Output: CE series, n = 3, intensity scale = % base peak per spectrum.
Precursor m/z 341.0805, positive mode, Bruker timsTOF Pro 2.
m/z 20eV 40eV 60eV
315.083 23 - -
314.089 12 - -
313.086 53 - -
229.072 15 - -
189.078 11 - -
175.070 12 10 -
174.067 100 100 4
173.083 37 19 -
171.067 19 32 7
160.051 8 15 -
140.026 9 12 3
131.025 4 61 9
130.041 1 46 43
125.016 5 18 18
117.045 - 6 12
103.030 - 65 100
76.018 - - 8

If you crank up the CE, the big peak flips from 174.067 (C9H8N3O+) to 103.030 (C6H3N2+).
{"adduct": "[M+H]+", "fragments": "313.086 C16H14ClN4O+; 229.072 C11H9N4O2+; 189.078 C9H9N4O+; 174.067 C9H8N3O+; 171.067 C9H7N4+; 160.051 C8H6N3O+; 140.026 C7H7ClN+; 131.025 C7H3N2O+", "formula": "C17H13ClN4O2", "name": "6-[2-(2-chlorophenyl)-3-oxopiperazine-1-carbonyl]pyridine-3-carbonitrile", "smiles": "N#Cc1ccc(C(=O)N2CCNC(=O)C2c2ccccc2Cl)nc1"}
